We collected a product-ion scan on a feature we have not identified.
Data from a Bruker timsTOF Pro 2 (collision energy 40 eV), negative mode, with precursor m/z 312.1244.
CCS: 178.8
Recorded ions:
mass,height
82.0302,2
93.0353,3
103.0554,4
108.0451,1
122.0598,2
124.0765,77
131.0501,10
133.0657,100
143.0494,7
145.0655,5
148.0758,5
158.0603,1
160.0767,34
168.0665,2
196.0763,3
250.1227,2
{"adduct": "[M-H]-", "neutral_mass": "313.1314", "precursor_ion": "C18H18NO4-", "fragments": "160.0767 C10H10NO-; 143.0494 C10H7O-; 133.0657 C9H9O-; 131.0501 C9H7O-; 124.0765 C7H10NO-", "formula": "C18H19NO4", "rdbe": "10", "groups": "carboxylic acid; amide; benzene ring; furan", "smiles": "Cc1c(CNC(=O)C2CC3(C2)CC3C(=O)O)oc2ccccc12"}
